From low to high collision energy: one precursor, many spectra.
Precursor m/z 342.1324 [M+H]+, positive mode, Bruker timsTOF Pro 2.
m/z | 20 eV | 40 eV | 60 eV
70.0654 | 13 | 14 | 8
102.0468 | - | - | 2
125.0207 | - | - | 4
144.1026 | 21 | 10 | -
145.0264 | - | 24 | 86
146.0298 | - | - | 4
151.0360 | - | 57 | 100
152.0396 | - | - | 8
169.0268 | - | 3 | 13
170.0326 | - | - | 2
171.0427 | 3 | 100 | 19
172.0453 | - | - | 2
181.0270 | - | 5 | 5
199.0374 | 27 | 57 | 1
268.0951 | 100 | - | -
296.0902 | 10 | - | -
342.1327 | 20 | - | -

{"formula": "C17H18F3NO3", "smiles": "CCOC(=O)C1CCCN1C(=O)C1CC1c1cc(F)c(F)c(F)c1"}
